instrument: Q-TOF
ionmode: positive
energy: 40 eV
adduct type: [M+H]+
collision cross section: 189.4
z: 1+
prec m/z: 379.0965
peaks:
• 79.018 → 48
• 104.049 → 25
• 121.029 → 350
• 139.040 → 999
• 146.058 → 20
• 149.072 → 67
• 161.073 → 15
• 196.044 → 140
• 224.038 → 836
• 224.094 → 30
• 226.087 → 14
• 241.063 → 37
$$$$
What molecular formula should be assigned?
C17H18N2O6S
Proposed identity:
5-({[3-(1,1-dioxo-1lambda6,2-thiazolidin-2-yl)phenyl]formamido}methyl)-2-methylfuran-3-carboxylic acid
Any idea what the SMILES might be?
Cc1oc(CNC(=O)c2cccc(N3CCCS3(=O)=O)c2)cc1C(=O)O
